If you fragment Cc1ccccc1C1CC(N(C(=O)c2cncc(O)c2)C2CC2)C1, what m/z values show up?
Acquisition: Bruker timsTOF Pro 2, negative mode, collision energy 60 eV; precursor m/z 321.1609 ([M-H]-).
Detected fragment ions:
tall (above 30% of base peak): [93.022 [C5H3NO-] 120.045 147.020 [C7H3N2O2-] 107.037 [C6H5NO-] 118.028]
medium (5-30%): [145.041 [C8H5N2O-] 161.035 [C8H5N2O2-] 134.060 [C8H8NO-]]
Ion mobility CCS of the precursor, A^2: 190.2
